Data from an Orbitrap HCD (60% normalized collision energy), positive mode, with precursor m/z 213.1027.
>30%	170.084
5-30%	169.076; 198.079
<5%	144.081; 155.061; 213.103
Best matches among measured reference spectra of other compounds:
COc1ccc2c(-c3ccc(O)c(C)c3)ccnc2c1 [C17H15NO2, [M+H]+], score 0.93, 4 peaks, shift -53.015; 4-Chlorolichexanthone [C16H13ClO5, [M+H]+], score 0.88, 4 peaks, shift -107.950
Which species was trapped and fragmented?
[M+H]+
MolecularFormula:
C13H12N2O
Assigned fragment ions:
198.079 C12H10N2O+, 170.084 C11H10N2+, 169.076 C11H9N2+
Which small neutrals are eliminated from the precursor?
CH3 (a methyl radical) to 198.079
Chemotaxonomic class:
Alkaloids and derivatives / Harmala alkaloids
Biosynthetic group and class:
Alkaloids; Tryptophan alkaloids
Candidate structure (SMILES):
COc1ccc2c(c1)[nH]c1c(C)nccc12
Compound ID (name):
Harmine
